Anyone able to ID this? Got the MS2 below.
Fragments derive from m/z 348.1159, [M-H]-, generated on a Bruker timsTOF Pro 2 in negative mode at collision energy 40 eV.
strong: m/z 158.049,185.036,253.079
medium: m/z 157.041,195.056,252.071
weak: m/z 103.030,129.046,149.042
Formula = C20H16FN3O2
Smiles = c1cc(F)ccc1Oc1ccc(NC(=O)CCCC#N)c2cnccc12
